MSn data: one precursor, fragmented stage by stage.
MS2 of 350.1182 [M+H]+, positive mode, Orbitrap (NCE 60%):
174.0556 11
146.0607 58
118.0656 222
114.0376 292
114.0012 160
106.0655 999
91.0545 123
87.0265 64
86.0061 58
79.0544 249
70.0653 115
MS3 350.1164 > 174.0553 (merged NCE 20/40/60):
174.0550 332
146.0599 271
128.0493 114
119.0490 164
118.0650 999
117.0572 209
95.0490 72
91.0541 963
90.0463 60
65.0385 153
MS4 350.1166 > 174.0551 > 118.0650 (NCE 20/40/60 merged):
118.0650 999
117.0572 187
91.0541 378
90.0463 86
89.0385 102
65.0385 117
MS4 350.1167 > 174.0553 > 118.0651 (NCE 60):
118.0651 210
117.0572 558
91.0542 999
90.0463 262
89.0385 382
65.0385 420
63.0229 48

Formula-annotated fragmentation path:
C16H20N3O4S+ -(C6H12N2O2S)-> C10H8NO2+ -(C2O2)-> C8H8N+
C16H20N3O4S+ -(C6H12N2O2S)-> C10H8NO2+ -(C2O2)-> C8H8N+
formula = C16H19N3O4S
np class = Amino acids and Peptides > β-lactams > Penicillins
smiles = CC1(C)SC2C(NC(=O)C(N)c3ccccc3)C(=O)N2C1C(=O)O
name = Ampicillin
reported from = Streptomyces niveus, Streptomyces koyangensis and 2 more
